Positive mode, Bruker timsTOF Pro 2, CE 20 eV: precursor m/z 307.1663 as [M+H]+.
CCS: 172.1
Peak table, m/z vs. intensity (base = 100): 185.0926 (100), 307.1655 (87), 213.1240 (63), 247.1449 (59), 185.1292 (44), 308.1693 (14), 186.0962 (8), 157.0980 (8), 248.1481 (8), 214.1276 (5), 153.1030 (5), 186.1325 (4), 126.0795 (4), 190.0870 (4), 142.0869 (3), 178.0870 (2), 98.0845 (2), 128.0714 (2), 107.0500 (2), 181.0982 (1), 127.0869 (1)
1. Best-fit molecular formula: C16H22N2O4
2. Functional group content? ester; methoxy; tertiary amine; carbamate; benzene ring
3. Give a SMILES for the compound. COC(=O)C(C)N1CCCN(C(=O)Oc2ccccc2)CC1
